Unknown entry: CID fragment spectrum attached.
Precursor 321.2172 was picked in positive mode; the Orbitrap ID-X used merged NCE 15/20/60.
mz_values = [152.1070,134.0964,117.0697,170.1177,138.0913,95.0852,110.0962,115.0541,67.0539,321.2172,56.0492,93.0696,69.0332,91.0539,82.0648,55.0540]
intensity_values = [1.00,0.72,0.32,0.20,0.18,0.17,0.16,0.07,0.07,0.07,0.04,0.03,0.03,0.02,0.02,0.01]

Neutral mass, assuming [M+H]+: 321.2172 - 1.0073 = 320.2099 Da.
We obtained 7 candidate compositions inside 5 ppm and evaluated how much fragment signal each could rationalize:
C18H28N2O3 -0.2 ppm, 100%
C11H28N8OS -2.4 ppm, 63%
C12H29N6O2P +3.0 ppm, 63%
C15H29FN2O4 -3.8 ppm, 23%
C11H25FN8O2 +4.6 ppm, 63%
Best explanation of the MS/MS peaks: C18H28N2O3 (-0.2 ppm, RDBE 6).
Interpreting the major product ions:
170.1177 C9H16NO2+, loss of C9H13NO
152.1070 C9H14NO+, loss of C9H15NO2
138.0913 C8H12NO+, loss of C10H17NO2
134.0964 C9H12N+, loss of C9H17NO3
117.0697 C9H9+, loss of C9H20N2O3
Pieces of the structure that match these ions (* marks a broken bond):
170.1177 *C(=O)C(C)C(OC)C1CCCN1
152.1070 *NC(C)C(O)c1ccccc1
138.0913 *C(=O)C(C)C(*)C1CCCN1
134.0964 *NC(C)C(*)c1ccccc1
Pretty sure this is Dap-NE, C18H28N2O3, SMILES c1ccccc1C(O)C(C)NC(=O)C(C)C(OC)C1CCCN1.
